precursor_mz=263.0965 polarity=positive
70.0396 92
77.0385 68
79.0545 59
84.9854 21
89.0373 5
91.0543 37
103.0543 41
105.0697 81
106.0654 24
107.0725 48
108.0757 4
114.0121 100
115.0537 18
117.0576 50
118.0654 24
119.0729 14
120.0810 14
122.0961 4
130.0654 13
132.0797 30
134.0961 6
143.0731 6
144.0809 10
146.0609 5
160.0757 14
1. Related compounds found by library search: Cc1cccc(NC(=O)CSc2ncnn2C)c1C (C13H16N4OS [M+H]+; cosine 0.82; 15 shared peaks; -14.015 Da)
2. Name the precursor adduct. [M+H]+
3. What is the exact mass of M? 262.0888
4. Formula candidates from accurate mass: C13H20Cl2O (+0.4 ppm), C12H14N4OS (+1.5 ppm), C10H19N2O2PS (-4.8 ppm); 24 CHNOPSFCl formulas within 10 ppm
5. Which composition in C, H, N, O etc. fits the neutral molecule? C12H14N4OS
6. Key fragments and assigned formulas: 117.0576 C8H7N+; 114.0121 C3H4N3S+; 107.0725 C7H9N+; 105.0697 C8H9+; 103.0543 C8H7+; 91.0543 C7H7+; 77.0385 C6H5+; 70.0396 C2H4N3+
7. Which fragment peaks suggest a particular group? 77.0385 = phenyl
8. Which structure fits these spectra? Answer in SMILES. Cc1ccc(C)c(NC(=O)CSc2nnc[nH]2)c1
9. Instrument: Bruker timsTOF Pro 2
10. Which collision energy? 60 eV
11. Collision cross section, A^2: 159.9
